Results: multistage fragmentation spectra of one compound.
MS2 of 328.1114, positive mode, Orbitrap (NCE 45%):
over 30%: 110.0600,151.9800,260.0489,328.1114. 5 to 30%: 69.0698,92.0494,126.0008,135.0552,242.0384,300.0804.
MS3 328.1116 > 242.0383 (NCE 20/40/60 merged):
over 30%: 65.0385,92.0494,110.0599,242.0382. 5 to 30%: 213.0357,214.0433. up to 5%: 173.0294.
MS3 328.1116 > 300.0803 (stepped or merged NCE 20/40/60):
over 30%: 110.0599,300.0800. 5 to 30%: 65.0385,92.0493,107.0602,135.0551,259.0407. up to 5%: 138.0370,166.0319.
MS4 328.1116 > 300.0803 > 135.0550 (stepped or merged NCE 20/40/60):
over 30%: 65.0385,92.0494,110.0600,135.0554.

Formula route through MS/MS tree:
C17H18N3O2S+ -(C5H10O)-> C12H8N3OS+
C17H18N3O2S+ -(C2H4)-> C15H14N3O2S+
Question: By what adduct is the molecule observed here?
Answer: [M+H]+
Question: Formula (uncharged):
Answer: C17H17N3O2S
Question: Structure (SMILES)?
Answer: O=c1c2sccc2n(CC2CCC2)c(=O)n1Cc1ccccn1
